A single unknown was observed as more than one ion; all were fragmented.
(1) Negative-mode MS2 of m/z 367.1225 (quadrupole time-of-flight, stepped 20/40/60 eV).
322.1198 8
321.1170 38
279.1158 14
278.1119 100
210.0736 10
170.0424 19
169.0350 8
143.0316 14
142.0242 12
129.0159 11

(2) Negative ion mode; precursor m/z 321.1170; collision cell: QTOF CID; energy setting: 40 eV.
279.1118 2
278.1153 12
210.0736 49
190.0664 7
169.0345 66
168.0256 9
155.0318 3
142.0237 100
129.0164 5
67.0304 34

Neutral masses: 322.1243 from 367.1225 as [M+HCOO]-; 322.1243 from 321.1170 as [M-H]-.
formula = C15H16F2N4O2
fragments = from the [M-H]- precursor, 210.0736 C11H10F2NO-; 155.0318 C8H5F2O-; 129.0164 C6H3F2O-; 67.0304 C3H3N2-
smiles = O=C(NCCCn1ccnc1)NC1COc2cc(F)cc(F)c21
